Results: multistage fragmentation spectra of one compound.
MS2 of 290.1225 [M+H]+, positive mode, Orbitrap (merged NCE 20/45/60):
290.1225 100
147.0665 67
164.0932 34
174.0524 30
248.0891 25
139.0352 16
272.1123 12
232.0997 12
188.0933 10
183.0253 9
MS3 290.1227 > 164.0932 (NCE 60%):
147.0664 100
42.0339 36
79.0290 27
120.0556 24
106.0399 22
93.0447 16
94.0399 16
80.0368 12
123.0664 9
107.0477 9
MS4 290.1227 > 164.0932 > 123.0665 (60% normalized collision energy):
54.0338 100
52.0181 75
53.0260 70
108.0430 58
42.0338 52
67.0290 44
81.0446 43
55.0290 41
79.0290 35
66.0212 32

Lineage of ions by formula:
C11H15F3N5O+ -(C4H5F3O)-> C7H10N5+ -(C2H3N)-> C5H7N4+
1. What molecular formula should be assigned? C11H14F3N5O
2. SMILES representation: Cc1nc(NC(CO)CC(F)(F)F)c2cnn(C)c2n1
